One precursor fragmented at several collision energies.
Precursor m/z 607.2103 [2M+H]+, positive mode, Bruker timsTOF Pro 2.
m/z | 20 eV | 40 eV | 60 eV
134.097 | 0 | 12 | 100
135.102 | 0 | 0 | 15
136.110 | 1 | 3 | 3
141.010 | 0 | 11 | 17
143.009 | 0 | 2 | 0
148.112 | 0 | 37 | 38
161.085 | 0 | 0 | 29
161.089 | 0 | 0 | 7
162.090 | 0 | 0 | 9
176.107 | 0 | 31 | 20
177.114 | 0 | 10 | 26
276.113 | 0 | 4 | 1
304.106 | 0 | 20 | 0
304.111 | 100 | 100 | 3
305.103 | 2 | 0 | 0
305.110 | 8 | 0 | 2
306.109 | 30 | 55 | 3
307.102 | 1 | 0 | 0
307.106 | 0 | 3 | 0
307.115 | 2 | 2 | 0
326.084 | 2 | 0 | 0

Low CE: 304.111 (C17H19ClNO2+) most intense. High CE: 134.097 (C9H12N+) most intense.
formula: C17H18ClNO2
smiles: Cc1cc(C)c(NC(=O)COc2ccccc2Cl)c(C)c1
